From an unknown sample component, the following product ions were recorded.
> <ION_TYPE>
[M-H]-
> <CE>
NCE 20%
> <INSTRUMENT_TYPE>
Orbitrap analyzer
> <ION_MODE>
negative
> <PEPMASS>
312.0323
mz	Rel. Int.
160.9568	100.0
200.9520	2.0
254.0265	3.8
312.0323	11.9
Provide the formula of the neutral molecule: C13H13Cl2N3O2. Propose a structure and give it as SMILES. Cc1cc(NC(=O)COc2ccc(Cl)cc2Cl)n(C)n1.
